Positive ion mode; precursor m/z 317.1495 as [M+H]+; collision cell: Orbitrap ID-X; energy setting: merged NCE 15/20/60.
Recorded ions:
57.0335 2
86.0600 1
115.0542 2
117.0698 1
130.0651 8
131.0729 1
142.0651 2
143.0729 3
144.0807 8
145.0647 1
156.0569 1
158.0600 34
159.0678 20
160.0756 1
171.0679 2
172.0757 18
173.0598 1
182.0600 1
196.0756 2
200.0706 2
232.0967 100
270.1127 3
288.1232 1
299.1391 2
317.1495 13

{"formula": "C17H20N2O4", "smiles": "COC(=O)COc1ccc(NC(=O)C(C)CN)c2ccccc12"}
